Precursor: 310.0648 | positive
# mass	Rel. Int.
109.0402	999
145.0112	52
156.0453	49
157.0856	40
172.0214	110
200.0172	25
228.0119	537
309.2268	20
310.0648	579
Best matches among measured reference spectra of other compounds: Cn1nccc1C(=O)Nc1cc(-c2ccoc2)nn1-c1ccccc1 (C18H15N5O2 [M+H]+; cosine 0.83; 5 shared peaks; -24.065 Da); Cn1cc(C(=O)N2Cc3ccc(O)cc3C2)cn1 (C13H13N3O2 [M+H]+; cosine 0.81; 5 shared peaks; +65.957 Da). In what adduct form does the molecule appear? [M+H-NH3]+. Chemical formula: C16H14N4O2S. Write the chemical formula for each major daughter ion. 228.0119 C12H6NO2S+; 172.0214 C10H6NS+; 109.0402 C5H5N2O+. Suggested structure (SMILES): Cn1nccc1C(=O)Nc1sc(-c2ccccc2)cc1C(N)=O. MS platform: Bruker timsTOF Pro 2. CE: 20/40/60 eV combined. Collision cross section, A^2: 183.3.
